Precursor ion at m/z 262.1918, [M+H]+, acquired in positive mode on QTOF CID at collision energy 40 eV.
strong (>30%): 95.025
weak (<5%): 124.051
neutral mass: 261.1841
fragments: 95.025 C4H3N2O+
formula: C15H23N3O
rdbe: 6
groups: amide, pyrazole
smiles: O=C(c1ccnn1C(C)C)N1CC(C)(C)C1C1CC1
name: 5-(2-cyclopropyl-3,3-dimethylazetidine-1-carbonyl)-1-(propan-2-yl)-1H-pyrazole
